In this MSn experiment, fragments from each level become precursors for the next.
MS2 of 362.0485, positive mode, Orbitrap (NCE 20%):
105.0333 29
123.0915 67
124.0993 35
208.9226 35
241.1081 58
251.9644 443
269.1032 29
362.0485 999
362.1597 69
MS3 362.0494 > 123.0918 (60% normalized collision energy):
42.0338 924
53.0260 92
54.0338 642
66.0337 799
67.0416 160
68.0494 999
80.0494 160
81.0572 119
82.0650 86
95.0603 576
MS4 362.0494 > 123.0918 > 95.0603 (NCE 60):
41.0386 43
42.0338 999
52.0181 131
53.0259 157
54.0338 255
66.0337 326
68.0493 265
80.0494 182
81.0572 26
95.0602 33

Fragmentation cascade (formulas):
C14H18Cl2N3O2S+ -(C7H7Cl2NO2S)-> C7H11N2+ -(C2H4)-> C5H7N2+
Adduct	[M+H]+
Formula	C14H17Cl2N3O2S
Smiles	c1(Cl)ccc(Cl)cc1S(=O)(=O)N(C)Cc1cnn(CC)c1C
